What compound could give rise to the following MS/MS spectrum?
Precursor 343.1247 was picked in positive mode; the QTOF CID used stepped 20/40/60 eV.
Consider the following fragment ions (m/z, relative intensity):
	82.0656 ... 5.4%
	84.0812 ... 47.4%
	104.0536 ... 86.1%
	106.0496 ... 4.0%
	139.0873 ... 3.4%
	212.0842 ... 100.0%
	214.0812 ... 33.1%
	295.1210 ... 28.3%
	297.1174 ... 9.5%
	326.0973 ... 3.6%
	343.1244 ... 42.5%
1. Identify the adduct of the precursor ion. [M+H]+
2. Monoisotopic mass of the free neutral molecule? 342.1169
3. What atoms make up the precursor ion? C16H24ClN2O2S+
4. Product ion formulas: 326.0973 C16H21ClNO2S+, 295.1210 C15H20ClN2O2+, 212.0842 C11H15ClNO+, 139.0873 C7H11N2O+, 104.0536 C4H10NS+, 84.0812 C5H10N+, 82.0656 C5H8N+
5. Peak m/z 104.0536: C4H10NS+
6. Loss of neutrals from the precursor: H3N (ammonia) to 326.0973, CH4S (methanethiol) to 295.1210
7. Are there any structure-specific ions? 84.0812 = tetrahydropyridinium (piperidine type)
8. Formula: C16H23ClN2O2S
9. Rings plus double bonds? 6
10. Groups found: amide, primary amine, thioether, benzene ring, piperidine, aryl chloride
11. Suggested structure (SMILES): CSCCC(N)C(=O)N1CCC(Oc2ccccc2Cl)CC1
